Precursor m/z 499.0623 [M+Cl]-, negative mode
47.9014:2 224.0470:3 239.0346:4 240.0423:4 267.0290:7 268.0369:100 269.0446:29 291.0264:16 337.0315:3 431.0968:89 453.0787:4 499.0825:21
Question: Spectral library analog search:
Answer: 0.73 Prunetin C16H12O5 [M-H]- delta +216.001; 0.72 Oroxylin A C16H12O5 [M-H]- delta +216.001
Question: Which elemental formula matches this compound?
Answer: C21H16F4N4O2S
Question: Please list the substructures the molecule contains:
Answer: amide; lactam; aniline nitrogen; nitrile; benzene ring; trifluoromethyl; aryl fluoride
Question: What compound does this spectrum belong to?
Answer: Enzalutamide
Question: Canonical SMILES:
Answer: CNC(=O)c1ccc(N2C(=S)N(c3ccc(C#N)c(C(F)(F)F)c3)C(=O)C2(C)C)cc1F
Question: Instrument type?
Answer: Orbitrap ID-X
Question: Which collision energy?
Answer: merged NCE 15/20/60
